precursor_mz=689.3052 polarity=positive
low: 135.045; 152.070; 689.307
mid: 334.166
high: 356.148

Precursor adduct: [2M+Na]+. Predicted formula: C18H23NO5. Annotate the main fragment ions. 356.148 C18H23NNaO5+. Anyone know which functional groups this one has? carboxylic acid, amide, benzene ring, piperidine. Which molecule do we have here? 1-{2-[(2,2-dimethyl-2,3-dihydro-1-benzofuran-7-yl)oxy]acetyl}piperidine-3-carboxylic acid. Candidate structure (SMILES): CC1(C)Cc2cccc(OCC(=O)N3CCCC(C(=O)O)C3)c2O1. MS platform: Bruker timsTOF Pro 2. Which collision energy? stepped 20/40/60 eV. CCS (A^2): 249.1.
